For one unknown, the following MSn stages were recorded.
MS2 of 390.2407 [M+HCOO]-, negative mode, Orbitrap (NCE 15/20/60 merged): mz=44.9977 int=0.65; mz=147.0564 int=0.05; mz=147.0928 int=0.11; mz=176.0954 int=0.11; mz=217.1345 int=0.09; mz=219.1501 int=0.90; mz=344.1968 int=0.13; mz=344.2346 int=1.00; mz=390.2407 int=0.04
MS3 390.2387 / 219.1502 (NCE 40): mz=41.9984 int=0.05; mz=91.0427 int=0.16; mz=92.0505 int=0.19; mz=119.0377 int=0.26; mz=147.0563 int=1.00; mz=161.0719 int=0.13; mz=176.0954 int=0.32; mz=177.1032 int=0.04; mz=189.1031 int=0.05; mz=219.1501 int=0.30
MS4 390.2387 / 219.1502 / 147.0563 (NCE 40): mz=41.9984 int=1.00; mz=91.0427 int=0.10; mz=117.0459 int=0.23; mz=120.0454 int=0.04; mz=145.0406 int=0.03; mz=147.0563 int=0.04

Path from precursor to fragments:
C21H32N3O4-, minus C8H13NO3 gives C13H19N2O-, minus C5H12 gives C8H7N2O-
Question: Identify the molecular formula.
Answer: C20H31N3O2
Question: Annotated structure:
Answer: CCCN(CCC)C(=O)c1ccc(NC(=O)NC2CCCCC2)cc1
Question: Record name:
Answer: 4-{[(cyclohexylamino)carbonyl]amino}-N,N-dipropylbenzamide
